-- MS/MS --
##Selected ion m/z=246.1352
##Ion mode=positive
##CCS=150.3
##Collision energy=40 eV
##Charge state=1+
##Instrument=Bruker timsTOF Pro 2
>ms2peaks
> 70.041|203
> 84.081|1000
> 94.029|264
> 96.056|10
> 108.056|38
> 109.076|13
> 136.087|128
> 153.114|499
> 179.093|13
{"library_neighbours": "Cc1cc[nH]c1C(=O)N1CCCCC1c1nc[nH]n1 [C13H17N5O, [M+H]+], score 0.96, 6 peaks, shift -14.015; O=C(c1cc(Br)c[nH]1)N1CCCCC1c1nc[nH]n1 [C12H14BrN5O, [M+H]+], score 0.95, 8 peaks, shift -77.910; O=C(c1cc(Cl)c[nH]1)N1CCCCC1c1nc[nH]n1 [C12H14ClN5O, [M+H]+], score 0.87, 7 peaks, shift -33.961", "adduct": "[M+H]+", "candidate_formulas": "C12H15N5O (+1.1 ppm), C12H23NS2 (+3.0 ppm), C9H16FN5O2 (-3.6 ppm), C10H20N3O2P (-5.7 ppm), C7H15F4N5 (+6.4 ppm); 8 CHNOPSFCl formulas within 10 ppm", "formula": "C12H15N5O", "fragments": "153.114 C7H13N4+; 136.087 C7H10N3+; 94.029 C5H4NO+; 84.081 C5H10N+; 70.041 C2H4N3+", "smiles": "O=C(c1ccc[nH]1)N1CCCCC1c1nc[nH]n1"}
